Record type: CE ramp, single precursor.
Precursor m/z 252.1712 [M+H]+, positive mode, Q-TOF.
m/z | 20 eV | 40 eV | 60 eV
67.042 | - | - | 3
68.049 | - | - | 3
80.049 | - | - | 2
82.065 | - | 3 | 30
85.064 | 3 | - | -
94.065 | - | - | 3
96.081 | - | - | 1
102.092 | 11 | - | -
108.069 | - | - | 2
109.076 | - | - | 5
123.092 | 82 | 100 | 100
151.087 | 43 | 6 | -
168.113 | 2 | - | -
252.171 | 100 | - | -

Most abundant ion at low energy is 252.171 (C13H22N3O2+); at high energy it is 123.092 (C7H11N2+).
Fragments: 151.087 C8H11N2O+, 123.092 C7H11N2+, 102.092 C5H12NO+, 82.065 C5H8N+
Formula: C13H21N3O2
Name: N-[(oxolan-2-yl)methyl]-2-(1,3,5-trimethyl-1H-pyrazol-4-yl)acetamide
Smiles: Cc1nn(C)c(C)c1CC(=O)NCC1CCCO1
